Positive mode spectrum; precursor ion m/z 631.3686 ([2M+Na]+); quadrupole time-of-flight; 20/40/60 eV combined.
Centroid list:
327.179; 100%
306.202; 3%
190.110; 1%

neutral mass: 304.1899
formula: C16H24N4O2
rdbe: 7
